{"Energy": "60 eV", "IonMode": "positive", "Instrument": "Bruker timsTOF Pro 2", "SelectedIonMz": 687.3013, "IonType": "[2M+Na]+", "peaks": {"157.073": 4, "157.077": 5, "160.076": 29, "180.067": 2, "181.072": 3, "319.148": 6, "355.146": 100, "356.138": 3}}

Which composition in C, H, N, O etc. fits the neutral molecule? C18H24N2O2S. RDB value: 8. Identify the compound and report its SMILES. O=S(=O)(CCCC1CCCC1)Cc1ccn(-c2ccccc2)n1. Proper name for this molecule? 3-[(3-cyclopentylpropanesulfonyl)methyl]-1-phenyl-1H-pyrazole.
